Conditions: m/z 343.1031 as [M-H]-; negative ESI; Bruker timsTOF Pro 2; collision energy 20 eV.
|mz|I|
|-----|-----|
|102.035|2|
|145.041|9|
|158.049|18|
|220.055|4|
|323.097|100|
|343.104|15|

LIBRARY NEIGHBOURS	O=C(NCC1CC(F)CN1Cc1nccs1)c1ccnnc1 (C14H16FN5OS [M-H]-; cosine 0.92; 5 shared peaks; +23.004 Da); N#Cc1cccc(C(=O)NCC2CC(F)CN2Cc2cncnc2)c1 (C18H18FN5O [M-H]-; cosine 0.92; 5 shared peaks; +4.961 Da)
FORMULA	C17H17FN4OS
RDBE	11
SMILES	C1C(F)CC(CNC(=O)c2ccc(C#N)cc2)N1Cc1nccs1
NAME	4-cyano-N-{[(2S,4S)-4-fluoro-1-[(1,3-thiazol-2-yl)methyl]pyrrolidin-2-yl]methyl}benzamide
